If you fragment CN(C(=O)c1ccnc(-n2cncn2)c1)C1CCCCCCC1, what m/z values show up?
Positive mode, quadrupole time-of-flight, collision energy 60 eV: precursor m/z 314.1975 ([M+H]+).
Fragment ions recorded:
177.0781:0.464
146.0362:0.105
135.0562:1.000
120.0564:0.163
119.0484:0.133
118.0417:0.132
91.0301:0.085
78.0342:0.571
